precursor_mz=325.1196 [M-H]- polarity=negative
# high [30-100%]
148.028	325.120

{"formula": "C18H18N2O4", "smiles": "COc1cc(CNc2ccc3oc(=O)[nH]c3c2)c2c(c1)CC(C)O2", "name": "5-{[(5-methoxy-2-methyl-2,3-dihydro-1-benzofuran-7-yl)methyl]amino}-2,3-dihydro-1,3-benzoxazol-2-one", "instrument": "Bruker timsTOF Pro 2", "collision_energy": "20 eV", "ccs": "182.3"}
